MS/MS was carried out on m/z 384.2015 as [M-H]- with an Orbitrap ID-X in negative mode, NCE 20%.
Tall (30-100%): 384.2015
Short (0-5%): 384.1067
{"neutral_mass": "385.2089", "candidate_formulas": "C18H26F3N5O (-0.4 ppm), C17H30F3NO5 (+3.0 ppm), C15H36ClN5S2 (-3.3 ppm), C15H27F4N5O2 (-3.4 ppm); 25 CHNOPSFCl formulas within 5 ppm", "formula": "C18H26F3N5O", "rdbe": "7"}
